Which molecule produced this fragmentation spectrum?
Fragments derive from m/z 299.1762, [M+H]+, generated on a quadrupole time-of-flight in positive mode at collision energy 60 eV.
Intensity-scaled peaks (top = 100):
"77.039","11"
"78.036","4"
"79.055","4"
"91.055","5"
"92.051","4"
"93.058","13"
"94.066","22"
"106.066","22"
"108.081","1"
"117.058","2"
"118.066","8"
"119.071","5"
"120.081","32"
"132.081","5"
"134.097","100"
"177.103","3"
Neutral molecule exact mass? 298.1681. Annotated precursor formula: C18H23N2O2+. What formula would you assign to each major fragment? 134.097 C9H12N+; 120.081 C8H10N+; 94.066 C6H8N+. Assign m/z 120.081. C8H10N+. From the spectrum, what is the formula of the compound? C18H22N2O2. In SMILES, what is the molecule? Cc1ccc(C(C)(C)NC(=O)CCOc2ccccc2)cn1.
